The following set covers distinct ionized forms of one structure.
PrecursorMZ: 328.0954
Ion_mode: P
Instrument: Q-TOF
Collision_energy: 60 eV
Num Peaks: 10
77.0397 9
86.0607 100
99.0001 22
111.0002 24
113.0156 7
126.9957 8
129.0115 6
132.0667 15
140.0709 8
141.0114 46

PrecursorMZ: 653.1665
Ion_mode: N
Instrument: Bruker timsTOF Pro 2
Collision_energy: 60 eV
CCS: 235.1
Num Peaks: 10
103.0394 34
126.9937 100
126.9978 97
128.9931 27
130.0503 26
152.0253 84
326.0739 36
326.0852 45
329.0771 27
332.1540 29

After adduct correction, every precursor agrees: 327.0881 from 328.0954 as [M+H]+, 327.0869 from 653.1665 as [2M-H]-.
Question: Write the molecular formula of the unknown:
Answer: C15H18ClNO5
Question: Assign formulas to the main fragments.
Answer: from the [2M-H]- precursor, 152.0253 C8H7ClN-, 130.0503 C5H8NO3-, 126.9937 C6H4ClO-, 103.0394 C4H7O3-
Question: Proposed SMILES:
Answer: C(C)C(Oc1ccccc1Cl)C(=O)N1CCOC(C(=O)O)C1
